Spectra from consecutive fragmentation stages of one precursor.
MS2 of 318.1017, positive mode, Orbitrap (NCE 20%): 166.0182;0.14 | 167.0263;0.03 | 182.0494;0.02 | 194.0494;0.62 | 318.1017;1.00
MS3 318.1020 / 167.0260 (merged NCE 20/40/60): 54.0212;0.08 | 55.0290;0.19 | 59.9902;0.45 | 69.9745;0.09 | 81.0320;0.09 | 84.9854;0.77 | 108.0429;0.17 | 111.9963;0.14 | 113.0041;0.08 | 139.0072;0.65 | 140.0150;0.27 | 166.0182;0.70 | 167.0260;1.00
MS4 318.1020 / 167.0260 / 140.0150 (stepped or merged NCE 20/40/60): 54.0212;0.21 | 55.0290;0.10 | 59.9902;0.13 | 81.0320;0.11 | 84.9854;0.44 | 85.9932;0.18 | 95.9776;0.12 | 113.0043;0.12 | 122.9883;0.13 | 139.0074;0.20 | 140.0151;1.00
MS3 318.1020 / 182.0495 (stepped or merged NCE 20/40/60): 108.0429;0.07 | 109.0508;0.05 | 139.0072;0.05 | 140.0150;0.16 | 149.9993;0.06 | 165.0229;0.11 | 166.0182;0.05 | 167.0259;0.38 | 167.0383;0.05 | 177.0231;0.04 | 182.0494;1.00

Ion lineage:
C14H16N5O2S+, minus C9H11O2 gives C5H5N5S+, minus CHN gives C4H4N4S+
C14H16N5O2S+, minus C8H8O2 gives C6H8N5S+
1. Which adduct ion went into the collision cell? [M+H]+
2. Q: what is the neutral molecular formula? C14H15N5O2S
3. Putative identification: 8-{[2-(2-methoxyphenoxy)ethyl]thio}-9H-purin-6-amine
4. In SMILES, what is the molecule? COc1ccccc1OCCSc1nc2ncnc(N)c2[nH]1
